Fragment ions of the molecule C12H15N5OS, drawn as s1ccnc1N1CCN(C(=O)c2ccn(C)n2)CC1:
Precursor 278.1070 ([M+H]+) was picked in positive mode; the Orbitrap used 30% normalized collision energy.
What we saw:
109.040 [0.971]; 127.050 [1.000]; 152.082 [0.148]; 168.059 [0.027]; 278.107 [0.172]
